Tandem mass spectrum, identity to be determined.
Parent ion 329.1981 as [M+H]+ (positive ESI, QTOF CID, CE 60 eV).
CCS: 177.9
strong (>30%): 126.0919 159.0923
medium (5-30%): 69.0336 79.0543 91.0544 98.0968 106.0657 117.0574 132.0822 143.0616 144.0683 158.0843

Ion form [M+H]+; neutral M computed as 329.1981 - 1.0073 = 328.1908.
Entry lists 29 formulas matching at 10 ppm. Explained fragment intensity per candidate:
C11H24N10S +0.6 ppm, 71%
C9H26FN8O2P +2.4 ppm, 81%
C18H24N4O2 +2.7 ppm, 100%
C11H21FN10O +7.4 ppm, 100%
C13H22F2N8 -8.3 ppm, 71%
Equal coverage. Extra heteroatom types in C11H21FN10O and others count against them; C18H24N4O2 stands (+2.7 ppm, RDBE 9).
My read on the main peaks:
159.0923 C10H11N2+, loss of C8H14N2O2
144.0683 C9H8N2+, loss of C9H17N2O2
126.0919 C7H12NO+, loss of C11H13N3O
98.0968 C6H12N+, loss of C12H13N3O2
69.0336 C4H5O+, loss of C14H20N4O
Observed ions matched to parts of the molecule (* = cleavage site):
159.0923 *Cc1nc2cccc(C)c2n1C
144.0683 *c1nc2cccc(C)c2n1C
126.0919 *C(CC)N1CCCC1=O
Hence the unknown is CCC(C(=O)NCc1nc2cccc(C)c2n1C)N1CCCC1=O, corresponding to C18H24N4O2.
